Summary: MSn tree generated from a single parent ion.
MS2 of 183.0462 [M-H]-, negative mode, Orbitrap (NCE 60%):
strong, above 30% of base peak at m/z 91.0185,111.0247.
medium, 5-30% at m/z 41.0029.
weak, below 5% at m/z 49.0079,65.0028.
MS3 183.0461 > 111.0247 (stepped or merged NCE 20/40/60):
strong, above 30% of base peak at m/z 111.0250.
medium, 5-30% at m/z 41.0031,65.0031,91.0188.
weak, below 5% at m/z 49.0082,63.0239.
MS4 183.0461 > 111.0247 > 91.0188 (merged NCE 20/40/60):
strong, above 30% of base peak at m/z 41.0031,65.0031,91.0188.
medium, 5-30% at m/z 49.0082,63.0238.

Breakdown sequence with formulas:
C9H8FO3- -(C3H4O2)-> C6H4FO- -(FH)-> C6H3O-
Molecular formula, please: C9H9FO3
Proposed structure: CC(Oc1cccc(F)c1)C(=O)O
Any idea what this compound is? 2-(3-fluorophenoxy)propanoic acid
